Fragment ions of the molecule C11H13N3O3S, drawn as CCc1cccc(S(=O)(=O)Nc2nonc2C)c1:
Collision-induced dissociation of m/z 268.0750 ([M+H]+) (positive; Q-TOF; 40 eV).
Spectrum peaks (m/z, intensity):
105.0703 100
103.0548 43
79.0544 58
77.0388 37
CCS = 158.9
